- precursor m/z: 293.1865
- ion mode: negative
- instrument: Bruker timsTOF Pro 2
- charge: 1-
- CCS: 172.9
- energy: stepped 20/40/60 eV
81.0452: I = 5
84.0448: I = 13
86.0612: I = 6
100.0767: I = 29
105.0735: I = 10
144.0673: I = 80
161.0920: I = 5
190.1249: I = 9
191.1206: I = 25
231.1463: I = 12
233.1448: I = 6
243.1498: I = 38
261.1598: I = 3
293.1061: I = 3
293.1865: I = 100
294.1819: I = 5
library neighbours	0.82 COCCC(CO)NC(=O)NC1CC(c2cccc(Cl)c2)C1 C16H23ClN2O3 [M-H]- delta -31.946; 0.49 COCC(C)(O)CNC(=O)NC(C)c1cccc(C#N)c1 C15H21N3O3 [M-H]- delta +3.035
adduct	[M-H]-
neutral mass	294.1943
candidate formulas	C14H28F2N2S (-1.2 ppm), C16H26N2O3 (-1.9 ppm), C12H30N4S2 (+8.8 ppm); 13 CHNOPSFCl formulas within 10 ppm
formula	C16H26N2O3
fragments	243.1498 C15H19N2O-; 144.0673 C6H10NO3-; 100.0767 C5H10NO-
rdbe	5
smiles	COCCC(CO)NC(=O)NC(C)c1c(C)cccc1C
